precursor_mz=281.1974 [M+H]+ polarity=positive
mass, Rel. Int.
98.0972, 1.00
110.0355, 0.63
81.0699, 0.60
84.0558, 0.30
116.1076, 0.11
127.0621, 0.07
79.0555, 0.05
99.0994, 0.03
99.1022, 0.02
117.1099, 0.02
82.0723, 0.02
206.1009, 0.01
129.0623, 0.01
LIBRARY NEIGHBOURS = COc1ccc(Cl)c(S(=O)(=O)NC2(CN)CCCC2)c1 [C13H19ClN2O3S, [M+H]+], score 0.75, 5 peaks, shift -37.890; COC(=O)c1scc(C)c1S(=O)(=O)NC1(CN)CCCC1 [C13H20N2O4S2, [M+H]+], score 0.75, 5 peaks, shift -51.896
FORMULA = C14H24N4O2
FRAGMENTS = 127.0621 C4H7N4O+, 116.1076 C6H14NO+, 110.0355 C4H4N3O+, 98.0972 C6H12N+, 84.0558 C3H6N3+, 81.0699 C6H9+, 79.0555 C6H7+
GROUPS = alcohol, urea, pyrazole
SMILES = CC(C)(C)n1nccc1NC(=O)NC1CCCCC1O
INSTRUMENT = Bruker timsTOF Pro 2
COLLISION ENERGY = 40 eV
CCS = 166.7
